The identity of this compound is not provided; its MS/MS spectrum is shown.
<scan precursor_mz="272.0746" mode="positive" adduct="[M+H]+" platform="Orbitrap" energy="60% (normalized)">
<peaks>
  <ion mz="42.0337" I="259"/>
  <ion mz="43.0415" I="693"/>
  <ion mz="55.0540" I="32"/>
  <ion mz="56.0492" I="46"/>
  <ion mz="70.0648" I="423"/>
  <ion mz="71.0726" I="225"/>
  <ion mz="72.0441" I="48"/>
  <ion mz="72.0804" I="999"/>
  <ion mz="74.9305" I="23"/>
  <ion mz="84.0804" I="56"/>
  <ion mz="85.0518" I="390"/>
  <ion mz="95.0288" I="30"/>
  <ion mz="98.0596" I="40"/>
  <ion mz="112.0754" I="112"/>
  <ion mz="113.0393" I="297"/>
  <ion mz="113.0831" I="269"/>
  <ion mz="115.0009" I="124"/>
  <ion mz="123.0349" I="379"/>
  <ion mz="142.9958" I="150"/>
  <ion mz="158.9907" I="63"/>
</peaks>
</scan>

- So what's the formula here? C12H14FNO3S
- Propose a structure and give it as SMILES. O=C(CS(=O)(=O)c1ccc(F)cc1)N1CCCC1
- What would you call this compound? 2-(4-fluorobenzenesulfonyl)-1-(pyrrolidin-1-yl)ethan-1-one
